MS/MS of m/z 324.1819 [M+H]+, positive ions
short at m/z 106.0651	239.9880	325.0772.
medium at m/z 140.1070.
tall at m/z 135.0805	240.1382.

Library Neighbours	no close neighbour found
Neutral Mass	323.1746
Formula	C18H21N5O
Smiles	CCOc1ccc(CNc2ccc(CNc3ncn[nH]3)cc2)cc1
Instrument	Orbitrap ID-X
Collision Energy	15% (normalized)
